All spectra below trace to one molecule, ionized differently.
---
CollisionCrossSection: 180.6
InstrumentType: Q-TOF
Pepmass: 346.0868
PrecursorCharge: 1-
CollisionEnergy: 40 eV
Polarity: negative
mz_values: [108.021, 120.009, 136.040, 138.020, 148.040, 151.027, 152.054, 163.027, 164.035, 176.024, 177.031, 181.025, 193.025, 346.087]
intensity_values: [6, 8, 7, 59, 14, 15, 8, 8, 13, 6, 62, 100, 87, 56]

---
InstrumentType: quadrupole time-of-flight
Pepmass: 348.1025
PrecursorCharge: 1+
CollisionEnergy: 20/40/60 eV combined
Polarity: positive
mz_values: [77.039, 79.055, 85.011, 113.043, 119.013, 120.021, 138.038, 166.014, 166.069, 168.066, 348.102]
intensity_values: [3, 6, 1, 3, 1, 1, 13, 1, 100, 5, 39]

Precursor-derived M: 347.0941 from 346.0868 as [M-H]-, 347.0952 from 348.1025 as [M+H]+.
Q: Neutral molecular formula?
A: C16H17N3O4S
Q: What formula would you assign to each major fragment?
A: from the [M-H]- precursor, 193.025 C8H5N2O4-; 181.025 C7H5N2O4-; 177.031 C8H5N2O3-; 151.027 C7H5NO3-; 138.020 C6H4NO3-
Q: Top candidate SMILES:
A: O=C(NCCc1nc2c(s1)CCCC2)c1ccc([N+](=O)[O-])c(O)c1
